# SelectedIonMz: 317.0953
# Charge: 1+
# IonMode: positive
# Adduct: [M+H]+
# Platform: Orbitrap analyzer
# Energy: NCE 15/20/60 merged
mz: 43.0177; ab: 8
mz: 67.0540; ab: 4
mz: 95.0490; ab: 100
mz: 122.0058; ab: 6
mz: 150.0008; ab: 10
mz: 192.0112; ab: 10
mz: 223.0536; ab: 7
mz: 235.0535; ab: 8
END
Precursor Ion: C16H17N2O3S+
Formula: C16H16N2O3S
Rdbe: 10
Groups: amide, furan, thiophene
Smiles: Cc1ccc(CN(C)C(=O)c2c(-c3cccs3)noc2C)o1
